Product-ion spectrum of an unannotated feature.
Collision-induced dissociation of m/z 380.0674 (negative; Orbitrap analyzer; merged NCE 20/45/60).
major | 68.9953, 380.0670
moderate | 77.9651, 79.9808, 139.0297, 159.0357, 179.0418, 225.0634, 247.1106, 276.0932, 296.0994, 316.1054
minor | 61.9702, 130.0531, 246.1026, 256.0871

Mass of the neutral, [M-H]- basis: 380.0674 + 1.0073 = 381.0747 Da
We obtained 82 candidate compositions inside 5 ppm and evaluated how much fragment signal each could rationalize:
C10H11F4N9OS +0.9 ppm, 70%
C12H15ClF3N7S -0.9 ppm, 77%
C9H18F3N5O4S2 -1.5 ppm, 78%
C11H19ClF3N3O4S +2.6 ppm, 60%
C17H14F3N3O2S -3.2 ppm, 98%
Formula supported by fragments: C17H14F3N3O2S, -3.2 ppm, RDBE 11.
Annotated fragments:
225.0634 C11H8F3N2-, loss of C6H5NO2S
79.9808 H2NO2S-, loss of C17H11F3N2
77.9651 NO2S-, loss of C17H13F3N2
68.9953 CF3-, loss of C16H13N3O2S
61.9702 NOS-, loss of C17H13F3N2O
Substructure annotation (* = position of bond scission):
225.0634 *n1nc(C(F)(F)F)cc1-c1ccc(C)cc1
79.9808 *S(N)(=O)=O
77.9651 *S(N)(=O)=O
68.9953 *C(F)(F)F
Hit: celecoxib, C17H14F3N3O2S, Cc1ccc(-c2cc(C(F)(F)F)nn2-c2ccc(S(N)(=O)=O)cc2)cc1
Compound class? Pyrazoles
